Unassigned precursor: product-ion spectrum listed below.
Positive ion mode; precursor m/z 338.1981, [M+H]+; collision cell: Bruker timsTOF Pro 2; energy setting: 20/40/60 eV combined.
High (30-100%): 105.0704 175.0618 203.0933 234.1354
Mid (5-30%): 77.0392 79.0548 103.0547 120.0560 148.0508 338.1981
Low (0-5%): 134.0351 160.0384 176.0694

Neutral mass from [M+H]+: 338.1981 - 1.0073 = 337.1908 Da.
Filtering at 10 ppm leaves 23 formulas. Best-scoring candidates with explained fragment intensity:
C19H23N5O +1.7 ppm, 95%
C16H24FN5O2 -1.7 ppm, 95%
C16H27N5OS -8.3 ppm, 95%
Tied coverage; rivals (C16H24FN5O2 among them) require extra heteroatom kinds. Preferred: C19H23N5O, +1.7 ppm, RDBE 11.
Top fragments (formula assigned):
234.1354 C11H16N5O+, loss of C8H8
203.0933 C10H11N4O+, loss of C9H13N
175.0618 C8H7N4O+, loss of C11H17N
148.0508 C7H6N3O+, loss of C12H18N2
105.0704 C8H9+, loss of C11H15N5O
79.0548 C6H7+, loss of C13H17N5O
77.0392 C6H5+, loss of C13H19N5O; phenyl
Bond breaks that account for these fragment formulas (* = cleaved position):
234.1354 *N(C)C(=O)c1cn(CC)nc1-c1cnn(C)c1
203.0933 *C(=O)c1cn(CC)nc1-c1cnn(C)c1
175.0618 *C(=O)c1cn(*)nc1-c1cnn(C)c1
148.0508 *c1nn(CC)cc1C(=O)N(*)C
So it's CCn1cc(C(=O)N(C)C(C)c2ccccc2)c(-c2cnn(C)c2)n1, which fits C19H23N5O.
